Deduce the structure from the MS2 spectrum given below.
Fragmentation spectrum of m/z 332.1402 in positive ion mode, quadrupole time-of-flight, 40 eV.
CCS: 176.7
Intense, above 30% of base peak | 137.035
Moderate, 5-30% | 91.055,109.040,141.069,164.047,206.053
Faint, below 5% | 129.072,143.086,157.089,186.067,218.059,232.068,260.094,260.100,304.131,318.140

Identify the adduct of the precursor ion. [M+H]+. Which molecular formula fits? C17H18FN3O3. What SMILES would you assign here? c1nn(C)c(C(=O)N2CC(F)C(Cc3ccccc3)C2)c1C(=O)O.
